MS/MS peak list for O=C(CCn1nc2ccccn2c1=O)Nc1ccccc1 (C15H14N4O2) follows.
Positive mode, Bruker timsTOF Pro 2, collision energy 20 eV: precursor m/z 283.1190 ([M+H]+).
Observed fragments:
+++ [over 30%]: 136.051 190.062. ++ [5 to 30%]: 130.066 148.051. + [up to 5%]: 148.076 283.120.
CCS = 164.1
